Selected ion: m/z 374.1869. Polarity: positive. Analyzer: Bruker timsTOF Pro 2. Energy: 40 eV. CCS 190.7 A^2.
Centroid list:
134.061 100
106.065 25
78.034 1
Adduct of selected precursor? [M+H]+
Elemental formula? C23H23N3O2
Top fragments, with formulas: 134.061 C8H8NO+; 106.065 C7H8N+
SMILES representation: O=C(CCc1ccccn1)NC(Cc1ccccc1)C(=O)Nc1ccccc1
